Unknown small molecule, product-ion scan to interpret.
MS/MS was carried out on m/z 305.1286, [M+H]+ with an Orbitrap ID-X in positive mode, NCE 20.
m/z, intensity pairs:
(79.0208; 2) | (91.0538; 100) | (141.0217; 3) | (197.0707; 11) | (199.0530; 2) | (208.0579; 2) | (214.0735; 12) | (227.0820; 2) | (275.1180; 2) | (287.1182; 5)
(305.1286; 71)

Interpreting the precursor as [M+H]+ gives M = 305.1286 - 1.0073, i.e. 304.1213 Da.
Candidates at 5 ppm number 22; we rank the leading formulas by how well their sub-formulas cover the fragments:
C11H20N4O4S +2.6 ppm, 99%
C9H14F2N8O2 +1.8 ppm, 98%
C19H16N2O2 +0.5 ppm, 96%
C16H17FN2O3 -3.3 ppm, 96%
Rather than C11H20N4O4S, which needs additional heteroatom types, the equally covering C19H16N2O2 is selected (+0.5 ppm, RDBE 13).
Diagnostic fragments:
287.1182 C19H15N2O+, loss of water (H2O)
214.0735 C12H10N2O2+, loss of C7H7
197.0707 C12H9N2O+, loss of C7H8O
91.0538 C7H7+, loss of C12H10N2O2; benzyl/tropylium
Likely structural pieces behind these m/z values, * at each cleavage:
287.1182 *Cc1ccc(-c2nn(Cc3ccccc3)c3ccccc23)o1
214.0735 *n1nc(-c2ccc(CO)o2)c2ccccc21
91.0538 *Cc1ccccc1
Ontology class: Benzopyrazoles / Indazoles
Identified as yc-1 (C19H16N2O2); SMILES: OCc1ccc(-c2nn(Cc3ccccc3)c3ccccc23)o1
